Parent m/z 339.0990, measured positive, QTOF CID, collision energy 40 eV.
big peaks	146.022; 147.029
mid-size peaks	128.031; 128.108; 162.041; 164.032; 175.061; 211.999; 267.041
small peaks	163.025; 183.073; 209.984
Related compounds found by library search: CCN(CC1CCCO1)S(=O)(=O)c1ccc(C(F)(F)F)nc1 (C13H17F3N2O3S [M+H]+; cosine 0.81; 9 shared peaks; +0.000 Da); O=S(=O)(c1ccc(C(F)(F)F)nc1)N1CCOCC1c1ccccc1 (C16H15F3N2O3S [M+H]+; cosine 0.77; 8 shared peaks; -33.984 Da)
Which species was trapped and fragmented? [M+H]+
What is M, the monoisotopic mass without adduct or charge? 338.0912
Formulas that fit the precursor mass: C13H17F3N2O3S (+1.6 ppm), C12H23N2O3PS2 (+8.7 ppm), C12H19FN2O6S (-9.1 ppm); 95 CHNOPSFCl formulas within 10 ppm
Formula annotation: C13H17F3N2O3S
Key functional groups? sulfonamide, pyridine, morpholine, trifluoromethyl
Structure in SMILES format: c1(S(=O)(=O)N2CC(C)OCC2(C)C)ccc(C(F)(F)F)nc1
